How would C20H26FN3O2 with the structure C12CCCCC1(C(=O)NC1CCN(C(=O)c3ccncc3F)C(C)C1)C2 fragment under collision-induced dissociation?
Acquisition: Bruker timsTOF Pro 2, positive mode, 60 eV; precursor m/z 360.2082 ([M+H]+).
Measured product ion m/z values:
m/z 65.039;0.03 67.055;0.23 77.039;0.07 79.055;0.08 81.070;0.07 91.055;0.05 93.070;0.20 95.086;1.00 96.025;0.14 98.040;0.46 123.081;0.03 124.020;0.31.
Collision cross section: 186.6
